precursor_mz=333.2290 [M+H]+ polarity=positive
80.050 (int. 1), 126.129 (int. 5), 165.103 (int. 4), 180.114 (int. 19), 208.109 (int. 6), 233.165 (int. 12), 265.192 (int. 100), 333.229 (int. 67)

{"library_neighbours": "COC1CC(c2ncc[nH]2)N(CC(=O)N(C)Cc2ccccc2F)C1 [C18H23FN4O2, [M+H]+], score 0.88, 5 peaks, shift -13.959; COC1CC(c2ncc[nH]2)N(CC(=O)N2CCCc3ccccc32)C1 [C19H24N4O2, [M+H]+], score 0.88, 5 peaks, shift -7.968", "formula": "C18H28N4O2", "rdbe": "7", "smiles": "C1CC1N(C(=O)CN1CC(OC)CC1c1ncc[nH]1)C1CCCC1", "instrument": "Bruker timsTOF Pro 2", "collision_energy": "20 eV", "ccs": "182.7"}
